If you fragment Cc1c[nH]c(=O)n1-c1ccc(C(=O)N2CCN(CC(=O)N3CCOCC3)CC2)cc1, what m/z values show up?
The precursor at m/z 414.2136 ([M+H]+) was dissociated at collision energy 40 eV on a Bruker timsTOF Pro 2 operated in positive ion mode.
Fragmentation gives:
299.151=6;
201.067=100;
173.072=8
CCS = 215.9
